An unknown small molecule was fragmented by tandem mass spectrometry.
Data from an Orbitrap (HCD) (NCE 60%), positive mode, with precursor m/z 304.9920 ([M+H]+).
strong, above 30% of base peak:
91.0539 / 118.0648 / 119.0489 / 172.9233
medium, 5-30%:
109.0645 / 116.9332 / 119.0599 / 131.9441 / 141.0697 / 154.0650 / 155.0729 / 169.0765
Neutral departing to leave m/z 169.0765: C2HBrO2
What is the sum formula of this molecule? C13H9BrN2O2
Rings/DBs: 10
Molecular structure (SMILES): Brc1ccc(-c2nnc(-c3ccc(C)cc3)o2)o1
